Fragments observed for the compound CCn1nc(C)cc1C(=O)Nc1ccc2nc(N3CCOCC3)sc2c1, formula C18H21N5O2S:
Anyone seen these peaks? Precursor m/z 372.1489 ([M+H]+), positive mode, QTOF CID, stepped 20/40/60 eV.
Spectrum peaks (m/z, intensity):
372.150:100[C18H22N5O2S+] 344.118:6[C16H18N5O2S+] 328.123:5[C16H18N5OS+] 300.092:3[C14H14N5OS+] 262.065:29[C12H12N3O2S+] 236.085:5[C11H14N3OS+] 218.039:29[C10H8N3OS+] 216.023:3[C10H6N3OS+] 192.059:3[C9H10N3S+] 191.027:8[C9H7N2OS+] 177.012:5[C8H5N2OS+] 150.002:4 137.071:7[C7H9N2O+] 111.092:4[C6H11N2+] 109.040:10[C5H5N2O+] 83.061:3[C4H7N2+]
